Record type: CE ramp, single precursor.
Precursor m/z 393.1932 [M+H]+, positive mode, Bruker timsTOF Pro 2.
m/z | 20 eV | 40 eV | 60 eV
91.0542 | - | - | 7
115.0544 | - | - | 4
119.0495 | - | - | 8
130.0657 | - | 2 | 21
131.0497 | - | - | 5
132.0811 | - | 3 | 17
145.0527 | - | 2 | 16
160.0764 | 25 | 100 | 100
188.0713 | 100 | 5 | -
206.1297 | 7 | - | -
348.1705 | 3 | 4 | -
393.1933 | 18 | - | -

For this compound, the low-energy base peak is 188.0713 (C11H10NO2+) and the high-energy base peak is 160.0764 (C10H10NO+).
- Major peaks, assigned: 188.0713 C11H10NO2+; 160.0764 C10H10NO+; 132.0811 C9H10N+; 130.0657 C9H8N+
- Which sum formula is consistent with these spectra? C22H24N4O3
- Best-matching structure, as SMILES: NC(=O)CN1CCc2ccc(NC(=O)CN3CCc4ccccc4C3=O)cc2C1
